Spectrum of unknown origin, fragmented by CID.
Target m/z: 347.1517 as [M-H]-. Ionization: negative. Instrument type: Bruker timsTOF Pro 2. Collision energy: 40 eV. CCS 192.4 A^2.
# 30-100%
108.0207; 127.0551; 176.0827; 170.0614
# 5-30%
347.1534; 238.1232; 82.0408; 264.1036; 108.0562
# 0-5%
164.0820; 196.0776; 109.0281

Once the [M-H]- adduct is accounted for, M = 347.1517 + 1.0073 = 348.1590 Da.
Taking C20H20N4O2 from the 62 candidates at 10 ppm (+1.0 ppm error, RDBE 13).
Interpreting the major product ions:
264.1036 C17H14NO2-, loss of C3H5N3
238.1232 C16H16NO-, loss of C4H3N3O
176.0827 C9H10N3O-, loss of C11H9NO
170.0614 C11H8NO-, loss of C9H11N3O
164.0820 C8H10N3O-, loss of C12H9NO
127.0551 C10H7-, loss of C10H12N4O2
108.0562 C5H6N3-, loss of C15H13NO2
108.0207 C4H2N3O-, loss of C16H17NO
82.0408 C3H4N3-, loss of C17H15NO2
Fragment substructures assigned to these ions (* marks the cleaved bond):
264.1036 *C(=O)C1CCN(C(=O)c2cccc3ccccc23)CC1
238.1232 *C1CCN(C(=O)c2cccc3ccccc23)CC1
176.0827 *CCC(CC*)C(=O)Nc1cn[nH]c1
170.0614 *N(*)C(=O)c1cccc2ccccc12
What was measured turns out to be O=C(Nc1cn[nH]c1)C1CCN(C(=O)c2cccc3ccccc23)CC1, i.e. C20H20N4O2.
